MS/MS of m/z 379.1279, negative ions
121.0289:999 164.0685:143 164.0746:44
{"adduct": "[M-H]-", "candidate_formulas": "C19H19F3N2O3 (+1.1 ppm), C14H26ClN4O4P (-7.5 ppm), C16H29Cl2F3S (+8.6 ppm), C18H27ClF2O2S (-9.6 ppm); 126 CHNOPSFCl formulas within 10 ppm", "formula": "C19H19F3N2O3", "smiles": "O=C(NCCc1ccc(C(F)(F)F)cc1)N1CCOc2cc(O)ccc2C1", "instrument": "Bruker timsTOF Pro 2", "collision_energy": "40 eV", "ccs": "190.2"}
